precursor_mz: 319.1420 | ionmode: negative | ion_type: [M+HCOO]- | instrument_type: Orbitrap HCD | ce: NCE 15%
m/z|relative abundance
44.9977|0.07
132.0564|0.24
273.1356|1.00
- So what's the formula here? C14H18N4O2
- Main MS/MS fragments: 273.1356 C14H17N4O2-, 132.0564 C7H6N3-
- Structure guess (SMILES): CC1(NC(=O)Nc2ccn3ccnc3c2)CCCOC1
